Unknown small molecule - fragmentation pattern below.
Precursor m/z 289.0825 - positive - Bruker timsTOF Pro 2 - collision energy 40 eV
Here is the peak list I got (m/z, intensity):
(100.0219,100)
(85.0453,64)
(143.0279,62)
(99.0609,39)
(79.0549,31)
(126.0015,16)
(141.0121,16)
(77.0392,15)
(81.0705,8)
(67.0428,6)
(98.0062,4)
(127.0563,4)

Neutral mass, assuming [M+H]+: 289.0825 - 1.0073 = 288.0752 Da.
The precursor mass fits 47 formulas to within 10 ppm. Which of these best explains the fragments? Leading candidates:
C12H14F2N2O2S +2.8 ppm, 100%
C8H14F2N2O7 -5.8 ppm, 100%
C9H12F4N2O4 +6.6 ppm, 100%
C12H14F2N2O2S or C8H14F2N2O7? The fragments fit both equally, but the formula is C12H14F2N2O2S (+2.8 ppm, RDBE 6).
Can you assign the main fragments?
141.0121 C5H5N2OS+, loss of C7H10F2O
100.0219 C4H6NS+, loss of C8H9F2NO2
99.0609 C6H8F+, loss of C6H7FN2O2S
98.0062 C4H4NS+, loss of C8H11F2NO2
85.0453 C5H6F+, loss of C7H9FN2O2S
81.0705 C6H9+, loss of C6H6F2N2O2S
67.0428 C4H5N+, loss of C8H10F2NO2S
The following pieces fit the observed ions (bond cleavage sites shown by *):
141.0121 *Nc1csc(C(N)=O)c1
100.0219 *Nc1csc(*)c1
98.0062 *Nc1csc(*)c1
The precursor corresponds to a C12H14F2N2O2S species with structure NC(=O)c1cc(NC(=O)CC2CCCC2(F)F)cs1.
